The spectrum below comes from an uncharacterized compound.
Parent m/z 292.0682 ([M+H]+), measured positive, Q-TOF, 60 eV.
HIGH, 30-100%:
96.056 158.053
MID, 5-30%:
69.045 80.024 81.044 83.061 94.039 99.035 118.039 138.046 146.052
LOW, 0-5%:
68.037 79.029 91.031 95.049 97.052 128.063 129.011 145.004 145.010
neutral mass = 291.0602
precursor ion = C9H12F2N5O2S+
fragments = 96.056 C4H6N3+, 83.061 C4H7N2+, 81.044 C4H5N2+
formula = C9H11F2N5O2S
rdbe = 6
groups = sulfonamide; pyrazole
smiles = Cn1cc(S(=O)(=O)Nc2ccn(CC(F)F)n2)cn1
name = N-[1-(2,2-difluoroethyl)-1H-pyrazol-3-yl]-1-methyl-1H-pyrazole-4-sulfonamide
